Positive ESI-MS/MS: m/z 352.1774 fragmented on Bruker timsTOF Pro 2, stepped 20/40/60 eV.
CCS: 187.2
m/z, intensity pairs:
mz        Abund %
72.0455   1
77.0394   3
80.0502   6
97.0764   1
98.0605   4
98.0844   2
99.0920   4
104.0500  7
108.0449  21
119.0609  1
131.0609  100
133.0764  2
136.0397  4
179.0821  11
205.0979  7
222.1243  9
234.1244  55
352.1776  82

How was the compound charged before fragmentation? [M+H]+
Provide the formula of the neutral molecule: C19H21N5O2
Proposed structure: O=C(c1cc(C2CC2)no1)N1CCN(Cc2nc3ccccc3[nH]2)CC1
